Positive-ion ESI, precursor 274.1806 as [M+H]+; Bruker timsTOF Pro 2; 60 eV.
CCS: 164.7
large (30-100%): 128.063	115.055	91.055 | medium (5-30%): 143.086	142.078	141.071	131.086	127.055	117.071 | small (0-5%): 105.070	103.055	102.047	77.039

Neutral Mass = 273.1729
Candidate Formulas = C10H23N7S (-0.9 ppm), C17H23NO2 (+1.6 ppm), C14H24FNO3 (-2.6 ppm), C7H21F2N7O2 (+3.1 ppm); 7 CHNOPSFCl formulas within 10 ppm
Formula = C17H23NO2
Fragments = 128.063 C10H8+, 127.055 C10H7+, 117.071 C9H9+, 115.055 C9H7+, 91.055 C7H7+
Diagnostic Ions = 91.055 = benzyl/tropylium, 77.039 = phenyl
Smiles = c1ccc2c(c1)CCCC21CCCN(C(C)C(=O)O)C1
